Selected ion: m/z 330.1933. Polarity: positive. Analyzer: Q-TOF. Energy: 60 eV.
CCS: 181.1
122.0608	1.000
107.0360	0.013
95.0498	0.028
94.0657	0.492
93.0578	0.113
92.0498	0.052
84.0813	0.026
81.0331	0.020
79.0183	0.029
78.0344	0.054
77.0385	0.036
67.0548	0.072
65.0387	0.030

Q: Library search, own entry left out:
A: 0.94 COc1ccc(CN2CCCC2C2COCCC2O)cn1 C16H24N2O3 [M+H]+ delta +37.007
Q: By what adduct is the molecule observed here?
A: [M+H]+
Q: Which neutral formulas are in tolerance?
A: C17H23N5O2 (+2.6 ppm), C9H27N7O4S (+4.6 ppm), C9H28ClN9S (-5.1 ppm), C11H28ClN5O4 (+9.2 ppm); 26 CHNOPSFCl formulas within 10 ppm
Q: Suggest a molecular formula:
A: C17H23N5O2
Q: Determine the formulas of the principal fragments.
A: 122.0608 C7H8NO+, 94.0657 C6H8N+, 93.0578 C6H7N+
Q: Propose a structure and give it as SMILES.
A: CNC(=O)c1ccn(C2CCCN(Cc3ccc(OC)nc3)C2)n1
